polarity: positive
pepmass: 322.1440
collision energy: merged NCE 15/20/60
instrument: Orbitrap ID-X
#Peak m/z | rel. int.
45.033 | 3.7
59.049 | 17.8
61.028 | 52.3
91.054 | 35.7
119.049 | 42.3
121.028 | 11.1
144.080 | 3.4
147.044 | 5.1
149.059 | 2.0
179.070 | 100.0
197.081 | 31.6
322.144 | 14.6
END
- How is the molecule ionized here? [M+H]+
- Monoisotopic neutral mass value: 321.1365
- Precursor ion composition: C20H20NO3+
- From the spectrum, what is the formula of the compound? C20H19NO3
- Functional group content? amide; methoxy; benzene ring
- Annotated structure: COCCOc1ccccc1C(=O)Nc1cccc2ccccc12
